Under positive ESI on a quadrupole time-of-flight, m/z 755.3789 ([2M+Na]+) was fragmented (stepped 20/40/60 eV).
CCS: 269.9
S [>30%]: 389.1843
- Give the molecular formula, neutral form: C22H26N2O3
- What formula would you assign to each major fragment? 389.1843 C22H26N2NaO3+
